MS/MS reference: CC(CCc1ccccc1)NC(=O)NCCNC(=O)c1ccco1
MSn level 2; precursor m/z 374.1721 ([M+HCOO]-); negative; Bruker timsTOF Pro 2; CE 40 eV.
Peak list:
LARGE: 85.041 [C3H5N2O-]	153.067 [C7H9N2O2-]. MEDIUM: 67.020 [C4H3O-].
CCS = 194.5
